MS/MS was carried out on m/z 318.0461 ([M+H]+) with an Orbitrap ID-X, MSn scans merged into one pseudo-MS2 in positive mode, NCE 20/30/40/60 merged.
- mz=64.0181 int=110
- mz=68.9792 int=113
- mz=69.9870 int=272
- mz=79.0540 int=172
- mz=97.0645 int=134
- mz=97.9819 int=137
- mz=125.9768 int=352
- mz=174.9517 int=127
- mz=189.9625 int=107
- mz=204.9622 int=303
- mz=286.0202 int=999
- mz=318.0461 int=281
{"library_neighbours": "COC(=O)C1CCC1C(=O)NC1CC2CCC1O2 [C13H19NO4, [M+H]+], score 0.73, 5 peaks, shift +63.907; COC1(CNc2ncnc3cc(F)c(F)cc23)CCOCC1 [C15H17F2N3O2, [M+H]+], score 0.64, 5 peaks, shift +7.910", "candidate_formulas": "C12H15NO5S2 (-1.1 ppm), C10H12ClF4N3S (+3.7 ppm), C12H13ClFN3O2S (-4.0 ppm), C10H7ClF3N7 (-4.8 ppm), C16H13ClNO2P (+5.0 ppm); 32 CHNOPSFCl formulas within 5 ppm", "formula": "C12H15NO5S2", "smiles": "COC(=O)c1sccc1S(=O)(=O)N1C2CCC1COC2"}
